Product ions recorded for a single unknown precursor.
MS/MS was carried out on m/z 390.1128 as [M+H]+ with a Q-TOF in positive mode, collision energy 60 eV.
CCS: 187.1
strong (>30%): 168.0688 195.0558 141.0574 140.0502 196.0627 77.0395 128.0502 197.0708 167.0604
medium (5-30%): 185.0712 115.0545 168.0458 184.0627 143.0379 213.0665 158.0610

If [M+H]+ is correct, the neutral compound is 390.1128 - 1.0073 = 389.1055 Da.
Accurate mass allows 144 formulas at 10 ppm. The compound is C18H19N3O5S (+2.5 ppm, 11 rings plus double bonds).
How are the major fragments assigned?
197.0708 C12H9N2O+, loss of C6H11NO4S
196.0627 C6H14NO4S+, loss of C12H6N2O
195.0558 C12H7N2O+, loss of C6H13NO4S
168.0688 C5H14NO3S+, loss of C13H6N2O2
167.0604 C11H7N2+, loss of C7H13NO5S
77.0395 C6H5+, loss of C12H15N3O5S; phenyl
Fragment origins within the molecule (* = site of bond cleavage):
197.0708 *c1cnc2onc(-c3ccccc3)c2c1
196.0627 *S(=O)(=O)N(C)C1COCC1OC
195.0558 *c1cnc2onc(-c3ccccc3)c2c1
77.0395 *c1ccccc1
Identified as rac-N-[(3R,4R)-4-methoxyoxolan-3-yl]-N-methyl-3-phenyl-[1,2]oxazolo[5,4-b]pyridine-5-sulfonamide (C18H19N3O5S); SMILES: COC1COCC1N(C)S(=O)(=O)c1cnc2onc(-c3ccccc3)c2c1
